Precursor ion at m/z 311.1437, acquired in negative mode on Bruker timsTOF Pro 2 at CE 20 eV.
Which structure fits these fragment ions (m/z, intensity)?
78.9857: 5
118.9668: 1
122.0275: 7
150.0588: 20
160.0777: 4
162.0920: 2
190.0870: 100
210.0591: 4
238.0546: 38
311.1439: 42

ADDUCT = [M-H]-
CANDIDATE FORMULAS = C15H24N2O3S (+0.7 ppm), C9H25N6O2PS (+4.0 ppm), C12H23ClF2N4O (-6.0 ppm), C15H27ClF2S (+6.3 ppm), C15H24F4S (-8.0 ppm); 35 CHNOPSFCl formulas within 10 ppm
FORMULA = C15H24N2O3S
PRECURSOR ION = C15H23N2O3S-
FRAGMENTS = 238.0546 C11H12NO3S-; 210.0591 C10H12NO2S-; 160.0777 C10H10NO-; 150.0588 C5H12NO2S-; 122.0275 C3H8NO2S-; 78.9857 CH3O2S-
GROUPS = amide; sulfonamide; benzene ring
NAME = 2-(diethylsulfamoyl)-N-(3-phenylpropyl)acetamide
SMILES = CCN(CC)S(=O)(=O)CC(=O)NCCCc1ccccc1
